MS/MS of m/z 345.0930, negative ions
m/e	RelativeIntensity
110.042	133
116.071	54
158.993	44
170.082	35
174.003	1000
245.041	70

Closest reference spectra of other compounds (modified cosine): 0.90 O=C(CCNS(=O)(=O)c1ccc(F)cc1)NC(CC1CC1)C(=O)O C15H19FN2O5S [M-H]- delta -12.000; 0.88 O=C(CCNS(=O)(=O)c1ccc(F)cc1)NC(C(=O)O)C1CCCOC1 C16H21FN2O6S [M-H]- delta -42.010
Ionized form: [M-H]-
Exact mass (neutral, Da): 346.0999
Write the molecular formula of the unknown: C14H19FN2O5S
Note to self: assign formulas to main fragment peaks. 245.041 C9H10FN2O3S-, 174.003 C6H5FNO2S-, 170.082 C8H12NO3-, 158.993 C6H4FO2S-, 116.071 C5H10NO2-
2D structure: c1(S(=O)(=O)NCCC(=O)NC(C)C(C)C(=O)O)ccc(F)cc1
MS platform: Bruker timsTOF Pro 2
Energy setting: 40 eV
CCS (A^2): 171.9
